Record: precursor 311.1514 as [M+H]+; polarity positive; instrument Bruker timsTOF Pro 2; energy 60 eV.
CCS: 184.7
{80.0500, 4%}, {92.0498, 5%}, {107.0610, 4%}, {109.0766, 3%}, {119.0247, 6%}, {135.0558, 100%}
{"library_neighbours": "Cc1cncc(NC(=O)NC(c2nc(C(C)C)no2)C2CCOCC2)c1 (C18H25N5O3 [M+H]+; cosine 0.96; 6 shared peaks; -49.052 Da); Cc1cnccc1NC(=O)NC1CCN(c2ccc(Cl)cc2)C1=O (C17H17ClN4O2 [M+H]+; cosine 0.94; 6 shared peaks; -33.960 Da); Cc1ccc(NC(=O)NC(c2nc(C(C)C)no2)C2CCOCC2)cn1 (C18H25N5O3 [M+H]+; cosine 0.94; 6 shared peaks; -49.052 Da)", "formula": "C17H18N4O2", "fragments": "135.0558 C7H7N2O+, 119.0247 C6H3N2O+, 107.0610 C6H7N2+, 92.0498 C6H6N+, 80.0500 C5H6N+", "groups": "amide, pyridine", "smiles": "Cc1ccc(NC(=O)C2(C(=O)Nc3ccc(C)nc3)CC2)cn1"}
